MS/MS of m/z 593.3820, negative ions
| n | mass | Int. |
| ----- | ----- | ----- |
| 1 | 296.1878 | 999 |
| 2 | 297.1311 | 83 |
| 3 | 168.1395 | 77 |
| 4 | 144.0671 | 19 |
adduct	[2M-H]-
neutral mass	297.1940
formula	C16H27NO4
fragments	296.1878 C16H26NO4-, 168.1395 C10H18NO-
name	1-(4-cyclohexylbutanoyl)-4-hydroxypiperidine-4-carboxylic acid
smiles	O=C(CCCC1CCCCC1)N1CCC(O)(C(=O)O)CC1
instrument	Bruker timsTOF Pro 2
collision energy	stepped 20/40/60 eV
ccs	256.1
